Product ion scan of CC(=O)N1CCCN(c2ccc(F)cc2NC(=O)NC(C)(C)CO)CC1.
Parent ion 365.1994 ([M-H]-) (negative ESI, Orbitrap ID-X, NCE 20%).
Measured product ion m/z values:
strong (>30%): 114.0555
medium (5-30%): 191.0984 250.1355
weak (<5%): 41.9981 58.0294 135.0359 149.0515 365.1993
